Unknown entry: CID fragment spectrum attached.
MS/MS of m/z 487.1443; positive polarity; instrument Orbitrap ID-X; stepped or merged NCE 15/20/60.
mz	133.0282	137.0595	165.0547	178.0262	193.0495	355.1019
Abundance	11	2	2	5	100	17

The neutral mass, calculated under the [M+H]+ assumption, is 487.1443 - 1.0073 = 486.1370 Da.
5 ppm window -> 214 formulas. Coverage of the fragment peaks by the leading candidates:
C19H28F2O10S -0.2 ppm, 100%
C15H19FN10O8 -0.2 ppm, 100%
C19H22N10O2S2 +0.3 ppm, 100%
C21H26O13 -0.7 ppm, 100%
Tied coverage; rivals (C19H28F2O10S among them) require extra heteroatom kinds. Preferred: C21H26O13, -0.7 ppm, RDBE 9.
Going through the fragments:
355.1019 C16H19O9+, loss of an anhydropentose (C5H8O4)
193.0495 C10H9O4+, loss of C11H18O9
178.0262 C9H6O4+, loss of C12H21O9
133.0282 C8H5O2+, loss of C13H22O11
These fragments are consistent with Fabiatrin, C21H26O13 (COc1cc2ccc(=O)oc2cc1OC1OC(COC2OCC(O)C(O)C2O)C(O)C(O)C1O).
What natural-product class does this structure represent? Shikimates and Phenylpropanoids > Coumarins
Which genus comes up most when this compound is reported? Atractylodes
